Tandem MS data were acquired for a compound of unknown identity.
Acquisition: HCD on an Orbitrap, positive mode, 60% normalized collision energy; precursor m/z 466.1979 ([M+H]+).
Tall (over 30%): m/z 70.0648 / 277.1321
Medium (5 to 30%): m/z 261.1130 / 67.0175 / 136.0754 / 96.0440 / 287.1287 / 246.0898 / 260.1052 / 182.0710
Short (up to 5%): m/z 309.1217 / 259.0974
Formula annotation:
C26H23N7O2
Exam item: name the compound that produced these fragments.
Acalabrutinib
Compound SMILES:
CC#CC(=O)N1CCCC1c1nc(-c2ccc(C(=O)Nc3ccccn3)cc2)c2c(N)nccn12
